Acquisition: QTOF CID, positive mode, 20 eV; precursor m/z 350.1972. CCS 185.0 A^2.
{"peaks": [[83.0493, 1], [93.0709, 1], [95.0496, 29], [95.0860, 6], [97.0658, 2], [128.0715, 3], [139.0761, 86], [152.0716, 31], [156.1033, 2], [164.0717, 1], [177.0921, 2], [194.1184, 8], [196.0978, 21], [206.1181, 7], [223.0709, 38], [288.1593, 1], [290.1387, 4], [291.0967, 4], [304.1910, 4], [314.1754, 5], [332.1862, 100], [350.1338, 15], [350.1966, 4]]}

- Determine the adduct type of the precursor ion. [M+H]+
- Formula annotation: C19H27NO5
- Can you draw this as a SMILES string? CC(C)c1ccccc1OCC(=O)NCC(C(=O)O)C1CCOCC1
